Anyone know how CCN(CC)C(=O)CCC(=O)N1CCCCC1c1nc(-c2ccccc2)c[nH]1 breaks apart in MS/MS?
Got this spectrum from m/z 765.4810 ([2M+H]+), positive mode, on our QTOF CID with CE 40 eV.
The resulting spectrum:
BIG PEAKS [>30%] | 156.102 383.246
